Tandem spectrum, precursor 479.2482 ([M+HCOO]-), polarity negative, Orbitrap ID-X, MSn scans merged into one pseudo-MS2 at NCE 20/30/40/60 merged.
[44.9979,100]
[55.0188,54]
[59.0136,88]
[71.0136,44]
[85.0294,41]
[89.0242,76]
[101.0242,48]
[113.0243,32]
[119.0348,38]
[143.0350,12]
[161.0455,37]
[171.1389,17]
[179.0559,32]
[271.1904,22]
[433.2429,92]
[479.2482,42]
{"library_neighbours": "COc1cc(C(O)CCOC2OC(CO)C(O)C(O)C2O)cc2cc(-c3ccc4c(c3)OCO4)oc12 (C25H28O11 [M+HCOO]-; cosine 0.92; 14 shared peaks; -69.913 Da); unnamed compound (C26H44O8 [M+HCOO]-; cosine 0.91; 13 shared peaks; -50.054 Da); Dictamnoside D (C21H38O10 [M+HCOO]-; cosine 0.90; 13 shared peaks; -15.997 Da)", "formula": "C21H38O9", "fragments": "433.2429 C21H37O9-; 59.0136 C2H3O2-; 44.9979 CHO2-", "neutral_losses": "CH2O2 (formic acid from the adduct) to 433.2429", "class": "Prenol lipids", "groups": "ketone, alcohol, glycoside", "smiles": "O(C1OC(CO)C(O)C(O)C1O)C1C(C)(C)C(=O)C(O)(CCC(C)C)C(O)C1(C)C"}
